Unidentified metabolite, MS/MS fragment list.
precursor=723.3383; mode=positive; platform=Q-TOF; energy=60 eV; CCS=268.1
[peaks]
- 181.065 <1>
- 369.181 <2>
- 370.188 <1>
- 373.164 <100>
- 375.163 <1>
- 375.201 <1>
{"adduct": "[2M+Na]+", "neutral_mass": "350.1743", "fragments": "373.164 C20H22N4NaO2+", "formula": "C20H22N4O2", "rdbe": "12", "smiles": "c1(-n2c(C)c(C)c3c(NC(=O)C4CCOC4)ncnc32)cccc(C)c1"}
